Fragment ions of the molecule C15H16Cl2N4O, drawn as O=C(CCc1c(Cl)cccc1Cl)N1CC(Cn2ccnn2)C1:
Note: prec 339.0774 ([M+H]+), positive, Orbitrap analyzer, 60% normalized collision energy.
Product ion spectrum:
56.0494(29) [C3H6N+]  70.0399(12) [C2H4N3+]  70.0650(21) [C4H8N+]  102.0463(16) [C8H6+]  122.0711(5) [C6H8N3+]  137.0152(53) [C8H6Cl+]  140.0819(14)  158.9763(30) [C7H5Cl2+]  172.9921(100) [C8H7Cl2+]  182.0368(6) [C9H9ClNO+]  206.0733(6) [C12H13ClN+]  242.0137(11) [C11H10Cl2NO+]
